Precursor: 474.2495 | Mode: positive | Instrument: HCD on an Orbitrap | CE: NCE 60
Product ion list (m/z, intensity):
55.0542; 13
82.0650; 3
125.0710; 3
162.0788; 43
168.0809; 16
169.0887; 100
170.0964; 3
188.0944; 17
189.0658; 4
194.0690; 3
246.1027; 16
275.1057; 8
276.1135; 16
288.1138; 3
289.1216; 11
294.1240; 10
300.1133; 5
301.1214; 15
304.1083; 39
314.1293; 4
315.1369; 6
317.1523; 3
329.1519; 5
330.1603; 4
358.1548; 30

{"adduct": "[M+H]+", "formula": "C27H31N5O3", "smiles": "C(=O)(c1cc(OC)c2c(c1)nc(-c1cc3ccccc3n1CC1CC1)n2C)N1CCC(O)C(N)C1"}
